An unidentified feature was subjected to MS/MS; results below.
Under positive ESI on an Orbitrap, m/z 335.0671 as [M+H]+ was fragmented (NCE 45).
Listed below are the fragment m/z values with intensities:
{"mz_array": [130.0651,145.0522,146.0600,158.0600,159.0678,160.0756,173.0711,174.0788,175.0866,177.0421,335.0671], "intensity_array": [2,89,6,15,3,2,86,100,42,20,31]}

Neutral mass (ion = [M+H]+): 335.0671 - 1.0073 = 334.0598 Da.
51 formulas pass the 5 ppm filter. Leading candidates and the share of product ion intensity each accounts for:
C13H13F3N2O3S -0.2 ppm, 100%
C11H10N8O3S +0.5 ppm, 100%
C15H11FN2O6 -0.9 ppm, 100%
C18H10N2O5 +2.6 ppm, 100%
Equally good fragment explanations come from C13H13F3N2O3S and C18H10N2O5. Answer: C13H13F3N2O3S, with -0.2 ppm error and RDBE 7.
Identify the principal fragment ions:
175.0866 C10H11N2O+, loss of C3H3F3O2S
174.0788 C10H10N2O+, loss of C3H4F3O2S
173.0711 C10H9N2O+, loss of C3H5F3O2S
158.0600 C10H8NO+, loss of C3H6F3NO2S
146.0600 C9H8NO+, loss of C4H6F3NO2S
145.0522 C9H7NO+, loss of C4H7F3NO2S
The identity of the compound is O=S(=O)(CCC(F)(F)F)NCc1cncc(-c2ccco2)c1, formula C13H13F3N2O3S.
